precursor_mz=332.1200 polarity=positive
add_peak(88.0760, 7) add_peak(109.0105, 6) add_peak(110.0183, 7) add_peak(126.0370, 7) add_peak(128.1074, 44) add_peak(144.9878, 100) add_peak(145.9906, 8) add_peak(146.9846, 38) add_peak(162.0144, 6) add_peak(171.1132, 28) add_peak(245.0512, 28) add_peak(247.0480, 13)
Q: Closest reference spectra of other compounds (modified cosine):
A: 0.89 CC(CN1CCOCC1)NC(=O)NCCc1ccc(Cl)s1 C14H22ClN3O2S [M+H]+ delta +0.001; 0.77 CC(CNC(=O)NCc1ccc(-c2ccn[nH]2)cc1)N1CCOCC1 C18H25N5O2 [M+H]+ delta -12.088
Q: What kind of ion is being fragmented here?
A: [M+H]+
Q: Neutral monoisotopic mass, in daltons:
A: 331.1121
Q: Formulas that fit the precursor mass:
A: C11H23ClFN3O3S (-1.6 ppm), C14H22ClN3O2S (+1.8 ppm), C11H21Cl2F2N5 (-4.5 ppm), C20H17N3S (-4.8 ppm), C15H17N5O2S (+7.3 ppm); 60 CHNOPSFCl formulas within 10 ppm
Q: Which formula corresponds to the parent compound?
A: C14H22ClN3O2S
Q: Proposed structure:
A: CC(CNC(=O)NCCc1ccc(Cl)s1)N1CCOCC1
Q: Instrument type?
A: Bruker timsTOF Pro 2
Q: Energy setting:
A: 40 eV
Q: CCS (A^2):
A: 168.9
